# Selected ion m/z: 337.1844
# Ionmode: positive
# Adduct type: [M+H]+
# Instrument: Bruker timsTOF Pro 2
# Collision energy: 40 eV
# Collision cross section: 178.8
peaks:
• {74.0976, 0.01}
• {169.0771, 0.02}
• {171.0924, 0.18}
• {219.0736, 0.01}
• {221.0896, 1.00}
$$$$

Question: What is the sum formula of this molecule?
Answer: C17H22F2N4O
Question: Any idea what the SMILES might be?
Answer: CCN(CC)C(=O)NC(Cc1nccn1C(F)F)c1ccccc1
